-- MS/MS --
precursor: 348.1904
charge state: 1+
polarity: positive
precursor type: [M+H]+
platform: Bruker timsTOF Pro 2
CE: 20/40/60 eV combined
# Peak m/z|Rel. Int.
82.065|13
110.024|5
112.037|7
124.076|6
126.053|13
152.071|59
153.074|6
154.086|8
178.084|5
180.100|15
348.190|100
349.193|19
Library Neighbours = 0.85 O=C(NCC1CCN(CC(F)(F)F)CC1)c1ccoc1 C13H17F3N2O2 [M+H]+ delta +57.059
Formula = C16H24F3N3O2
Fragments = 180.100 C8H13F3N+; 152.071 C8H10NO2+; 126.053 C4H7F3N+
Groups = amide; tertiary amine; piperidine; trifluoromethyl
Smiles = Cc1oc(C(C)C)nc1C(=O)NCC1CCCN(CC(F)(F)F)C1
